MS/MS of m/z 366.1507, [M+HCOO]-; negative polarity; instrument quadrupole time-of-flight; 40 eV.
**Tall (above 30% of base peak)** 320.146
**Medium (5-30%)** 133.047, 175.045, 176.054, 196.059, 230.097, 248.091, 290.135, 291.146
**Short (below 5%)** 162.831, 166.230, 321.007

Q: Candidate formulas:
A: C13H21F6NO (-0.7 ppm), C18H21F2NO2 (-4.8 ppm), C11H21F2N7S (-6.9 ppm), C9H20FN9OS (+9.2 ppm); 32 CHNOPSFCl formulas within 10 ppm
Q: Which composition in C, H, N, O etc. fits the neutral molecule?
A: C18H21F2NO2
Q: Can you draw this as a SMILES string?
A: CC1(C)C(NC(=O)C2CC2c2ccc(F)cc2F)C2CCOC21
